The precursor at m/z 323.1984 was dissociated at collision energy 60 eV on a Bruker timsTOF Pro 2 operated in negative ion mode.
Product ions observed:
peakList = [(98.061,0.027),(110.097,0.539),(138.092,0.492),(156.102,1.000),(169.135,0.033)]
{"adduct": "[M-H]-", "neutral_mass": "324.2049", "fragments": "169.135 C9H17N2O-; 156.102 C8H14NO2-; 138.092 C8H12NO-; 110.097 C7H12N-", "formula": "C17H28N2O4", "groups": "carboxylic acid, amide, lactam, piperidine", "smiles": "O=C(O)CCC1CCCCN1C(=O)CN1CCCCCCC1=O"}
